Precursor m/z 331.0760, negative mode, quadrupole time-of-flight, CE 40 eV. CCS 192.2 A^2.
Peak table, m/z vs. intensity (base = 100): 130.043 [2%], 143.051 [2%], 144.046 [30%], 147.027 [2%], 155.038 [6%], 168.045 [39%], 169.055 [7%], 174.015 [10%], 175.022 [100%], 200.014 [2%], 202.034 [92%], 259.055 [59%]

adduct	[M-H]-
formula	C16H16N2O4S
smiles	CNC(=O)c1cnc(C=Cc2cccc(OC(C)C(=O)O)c2)s1
name	2-(3-{2-[5-(methylcarbamoyl)-1,3-thiazol-2-yl]ethenyl}phenoxy)propanoic acid
